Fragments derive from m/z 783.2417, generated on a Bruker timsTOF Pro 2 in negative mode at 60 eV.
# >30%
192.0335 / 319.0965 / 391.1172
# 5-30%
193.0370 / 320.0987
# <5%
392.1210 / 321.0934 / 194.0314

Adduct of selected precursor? [2M-H]-. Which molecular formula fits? C18H21ClN4O4. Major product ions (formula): 319.0965 C15H16ClN4O2-, 192.0335 C9H7ClN3-. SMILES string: Cc1nc(C(=O)N(CCC(=O)O)C2CCOCC2)nn1-c1ccccc1Cl.
